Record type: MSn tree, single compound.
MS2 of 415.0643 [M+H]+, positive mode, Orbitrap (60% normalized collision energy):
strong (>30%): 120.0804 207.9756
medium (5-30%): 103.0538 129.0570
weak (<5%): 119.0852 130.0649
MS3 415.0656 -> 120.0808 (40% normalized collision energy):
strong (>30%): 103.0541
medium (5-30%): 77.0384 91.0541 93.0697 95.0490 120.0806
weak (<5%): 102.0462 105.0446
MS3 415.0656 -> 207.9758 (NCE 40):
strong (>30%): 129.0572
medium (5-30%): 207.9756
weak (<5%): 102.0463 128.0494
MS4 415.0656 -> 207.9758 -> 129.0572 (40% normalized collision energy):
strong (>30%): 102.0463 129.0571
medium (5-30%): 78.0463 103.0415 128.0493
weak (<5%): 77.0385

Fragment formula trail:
C20H20BrN2O3+ -(C12H10BrNO3)-> C8H10N+
C20H20BrN2O3+ -(C11H13NO3)-> C9H7BrN+ -(Br)-> C9H7N+
Q: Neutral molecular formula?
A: C20H19BrN2O3
Q: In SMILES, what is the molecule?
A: O=C(CCn1ccc2c(Br)cccc21)NC(Cc1ccccc1)C(=O)O
